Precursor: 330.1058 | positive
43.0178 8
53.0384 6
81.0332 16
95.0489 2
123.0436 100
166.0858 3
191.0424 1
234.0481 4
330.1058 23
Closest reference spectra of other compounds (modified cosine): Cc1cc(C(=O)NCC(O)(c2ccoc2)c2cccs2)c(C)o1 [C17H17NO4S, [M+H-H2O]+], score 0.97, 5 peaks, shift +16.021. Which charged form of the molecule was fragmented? [M+H]+. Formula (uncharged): C14H14F3N3O3. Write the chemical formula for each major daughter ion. 234.0481 C8H7F3N3O2+; 123.0436 C7H7O2+; 81.0332 C5H5O+; 53.0384 C4H5+; 43.0178 C2H3O+. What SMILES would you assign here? Cc1cc(C(=O)NCCn2nc(C(F)(F)F)ccc2=O)c(C)o1. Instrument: Orbitrap ID-X. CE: merged NCE 15/20/30/60.
